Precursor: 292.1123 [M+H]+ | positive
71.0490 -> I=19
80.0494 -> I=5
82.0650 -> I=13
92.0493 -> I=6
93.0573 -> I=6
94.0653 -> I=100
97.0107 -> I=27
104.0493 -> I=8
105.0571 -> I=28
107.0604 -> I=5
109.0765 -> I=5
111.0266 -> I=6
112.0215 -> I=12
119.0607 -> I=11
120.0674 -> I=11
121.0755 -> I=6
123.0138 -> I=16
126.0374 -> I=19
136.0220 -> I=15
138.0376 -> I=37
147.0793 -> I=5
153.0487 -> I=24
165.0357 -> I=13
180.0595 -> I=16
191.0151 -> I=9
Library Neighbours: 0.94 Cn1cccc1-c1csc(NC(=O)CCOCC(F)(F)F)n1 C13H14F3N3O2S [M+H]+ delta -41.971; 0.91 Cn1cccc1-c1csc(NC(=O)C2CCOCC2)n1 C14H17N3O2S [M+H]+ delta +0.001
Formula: C14H17N3O2S
Smiles: Cn1cccc1-c1csc(NC(=O)CC2CCCO2)n1
Instrument: Bruker timsTOF Pro 2
Collision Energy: 60 eV
Ccs: 166.8
